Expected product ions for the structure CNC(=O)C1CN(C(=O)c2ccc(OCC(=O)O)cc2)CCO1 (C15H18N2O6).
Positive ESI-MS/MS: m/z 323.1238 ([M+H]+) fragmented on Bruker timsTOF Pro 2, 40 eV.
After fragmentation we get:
179.0344 100
121.0289 87
154.0788 37
167.1191 7
81.0431 2
149.1093 2
179.1166 2
139.0558 2
109.0772 2
242.1403 2
